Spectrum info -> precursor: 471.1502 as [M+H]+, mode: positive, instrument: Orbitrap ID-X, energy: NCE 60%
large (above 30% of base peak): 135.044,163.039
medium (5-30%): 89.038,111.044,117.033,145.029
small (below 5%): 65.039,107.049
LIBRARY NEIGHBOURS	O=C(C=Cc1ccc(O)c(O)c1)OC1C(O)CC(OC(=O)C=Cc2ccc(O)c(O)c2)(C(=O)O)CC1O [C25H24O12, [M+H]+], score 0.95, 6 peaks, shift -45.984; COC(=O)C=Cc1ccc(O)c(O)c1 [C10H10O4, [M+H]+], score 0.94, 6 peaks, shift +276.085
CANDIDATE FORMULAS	C13H27ClF4N8S2 (+1.0 ppm), C21H26O12 (+1.1 ppm), C22H22N4O8 (-1.8 ppm), C21H28FN2O5PS (-2.4 ppm); 177 CHNOPSFCl formulas within 5 ppm
FORMULA	C21H26O12
DIAGNOSTIC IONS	163.039 = caffeoyl acylium
GROUPS	ester, phenol, alcohol, glycoside, benzene ring
SMILES	O=C(C=Cc1ccc(O)c(O)c1)OC1C(O)C=CC(OC2OC(CO)C(O)C(O)C2O)C1O
